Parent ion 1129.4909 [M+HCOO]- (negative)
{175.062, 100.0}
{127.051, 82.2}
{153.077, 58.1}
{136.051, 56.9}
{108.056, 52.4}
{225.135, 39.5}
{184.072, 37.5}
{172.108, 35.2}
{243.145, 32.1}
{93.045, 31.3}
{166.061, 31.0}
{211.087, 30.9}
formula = C51H68N14O11S
np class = Amino acids and Peptides; Oligopeptides
groups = amide, lactam, thioether, benzene ring, indole, imidazole
smiles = CSCCC(NC(=O)C(Cc1ccccc1)NC(=O)C(Cc1cnc[nH]1)NC(=O)CNC(=O)C(NC(=O)C(C)NC(=O)C(Cc1c[nH]c2ccccc12)NC(=O)C(CCC(N)=O)NC(=O)C1CCC(=O)N1)C(C)C)C(N)=O
name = litorin
reported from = Litoria aurea
instrument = Orbitrap ID-X
collision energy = NCE 15/20/60 merged
